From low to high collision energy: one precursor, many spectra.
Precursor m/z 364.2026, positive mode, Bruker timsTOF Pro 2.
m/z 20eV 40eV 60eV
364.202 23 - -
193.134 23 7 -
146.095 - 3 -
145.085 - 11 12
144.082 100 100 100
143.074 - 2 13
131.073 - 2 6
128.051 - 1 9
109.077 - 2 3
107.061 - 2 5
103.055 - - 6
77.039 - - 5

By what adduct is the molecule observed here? [M+H]+. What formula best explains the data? C22H25N3O2. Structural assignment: c1cc(NC(=O)Cc2cn(C)c3ccccc23)ccc1NC(=O)CC(C)C. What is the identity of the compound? 3-methyl-N-{4-[2-(1-methyl-1H-indol-3-yl)acetamido]phenyl}butanamide.
